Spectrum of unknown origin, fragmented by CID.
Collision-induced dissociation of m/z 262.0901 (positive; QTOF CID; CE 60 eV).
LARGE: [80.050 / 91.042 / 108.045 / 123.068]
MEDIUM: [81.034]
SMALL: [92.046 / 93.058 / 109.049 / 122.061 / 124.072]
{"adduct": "[M+H]+", "precursor_ion": "C14H16NO2S+", "fragments": "123.068 C7H9NO+; 108.045 C6H6NO+; 91.042 C6H5N+; 80.050 C5H6N+", "formula": "C14H15NO2S", "rdbe": "8", "smiles": "c1(OC)cccc(CS(=O)c2ccc(C)cc2)n1"}
